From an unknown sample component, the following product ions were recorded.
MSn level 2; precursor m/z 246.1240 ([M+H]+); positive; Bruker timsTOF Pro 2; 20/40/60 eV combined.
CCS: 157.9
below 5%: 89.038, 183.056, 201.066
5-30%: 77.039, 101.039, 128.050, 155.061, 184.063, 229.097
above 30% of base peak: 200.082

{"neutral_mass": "245.1164", "precursor_ion": "C13H16N3O2+", "fragments": "229.097 C13H13N2O2+; 200.082 C11H10N3O+; 155.061 C10H7N2+; 128.050 C9H6N+; 77.039 C6H5+", "formula": "C13H15N3O2", "groups": "ester, primary amine, benzene ring, pyrazole", "smiles": "CCOC(=O)c1ccn(-c2cccc(CN)c2)n1"}
